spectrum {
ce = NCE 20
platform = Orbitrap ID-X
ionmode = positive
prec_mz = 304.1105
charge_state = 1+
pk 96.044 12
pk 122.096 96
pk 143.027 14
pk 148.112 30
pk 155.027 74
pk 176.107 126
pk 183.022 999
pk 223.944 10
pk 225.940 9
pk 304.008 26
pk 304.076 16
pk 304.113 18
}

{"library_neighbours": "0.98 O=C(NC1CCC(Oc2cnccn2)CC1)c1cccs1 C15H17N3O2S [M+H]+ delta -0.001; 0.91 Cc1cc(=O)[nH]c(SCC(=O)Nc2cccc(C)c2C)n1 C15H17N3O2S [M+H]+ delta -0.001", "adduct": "[M+H]+", "neutral_mass": "303.1041", "candidate_formulas": "C14H19ClFNO3 (-1.7 ppm), C8H14FN9OS (+2.0 ppm), C16H18NO3P (+2.6 ppm), C15H17N3O2S (-3.0 ppm); 22 CHNOPSFCl formulas within 5 ppm", "formula": "C15H17N3O2S", "precursor_ion": "C15H18N3O2S+", "fragments": "183.022 C7H7N2O2S+; 155.027 C6H7N2OS+; 122.096 C8H12N+", "rdbe": "9", "smiles": "Cc1ccc(C)c(NC(=O)CSc2nc(=O)cc(C)[nH]2)c1"}
